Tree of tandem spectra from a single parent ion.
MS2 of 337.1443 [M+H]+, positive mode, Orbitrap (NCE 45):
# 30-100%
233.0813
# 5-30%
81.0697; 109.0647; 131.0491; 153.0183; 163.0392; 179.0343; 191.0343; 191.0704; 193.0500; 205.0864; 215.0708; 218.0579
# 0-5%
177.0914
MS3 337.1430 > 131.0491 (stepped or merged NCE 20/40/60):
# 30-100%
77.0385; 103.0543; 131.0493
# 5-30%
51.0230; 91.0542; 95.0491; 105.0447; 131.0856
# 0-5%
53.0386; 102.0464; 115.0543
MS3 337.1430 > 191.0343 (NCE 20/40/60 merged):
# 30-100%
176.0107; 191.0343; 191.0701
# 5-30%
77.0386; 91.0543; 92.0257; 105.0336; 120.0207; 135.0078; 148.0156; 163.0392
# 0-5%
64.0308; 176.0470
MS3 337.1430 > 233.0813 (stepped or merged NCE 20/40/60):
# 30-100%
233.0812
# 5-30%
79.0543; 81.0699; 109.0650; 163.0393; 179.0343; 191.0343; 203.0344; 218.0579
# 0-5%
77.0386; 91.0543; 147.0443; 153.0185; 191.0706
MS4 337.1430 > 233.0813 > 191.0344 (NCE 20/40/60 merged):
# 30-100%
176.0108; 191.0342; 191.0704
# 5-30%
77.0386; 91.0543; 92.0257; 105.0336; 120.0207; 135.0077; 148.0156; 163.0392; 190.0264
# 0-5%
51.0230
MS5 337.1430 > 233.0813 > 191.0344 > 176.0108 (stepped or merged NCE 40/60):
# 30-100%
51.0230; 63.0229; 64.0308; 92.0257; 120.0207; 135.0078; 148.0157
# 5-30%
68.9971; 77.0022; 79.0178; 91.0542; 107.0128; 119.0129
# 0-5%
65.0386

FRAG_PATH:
C21H21O4+ -(C12H14O3)-> C9H7O+
C21H21O4+ -(C11H14)-> C10H7O4+
C21H21O4+ -(C8H8)-> C13H13O4+ -(C3H6)-> C10H7O4+ -(CH3)-> C9H4O4+
{"formula": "C21H20O4", "smiles": "c1c(OC)c2c(c3c1OC1C3C1(C)C)OC(c1ccccc1)CC2=O"}
